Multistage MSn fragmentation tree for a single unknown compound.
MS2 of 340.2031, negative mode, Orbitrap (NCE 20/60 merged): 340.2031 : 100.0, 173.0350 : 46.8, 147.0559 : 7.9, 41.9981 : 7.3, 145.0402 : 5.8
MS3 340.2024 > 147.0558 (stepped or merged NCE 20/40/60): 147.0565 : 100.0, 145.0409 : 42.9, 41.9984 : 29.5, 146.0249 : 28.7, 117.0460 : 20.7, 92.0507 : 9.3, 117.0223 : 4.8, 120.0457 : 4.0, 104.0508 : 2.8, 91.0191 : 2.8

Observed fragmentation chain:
C20H26N3O2- -(C12H19NO)-> C8H7N2O-
Adduct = [M-H]-
Formula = C20H27N3O2
Smiles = O=C1NCc2c(NC(=O)N3CCCC4(CCCCC4)CC3)cccc21
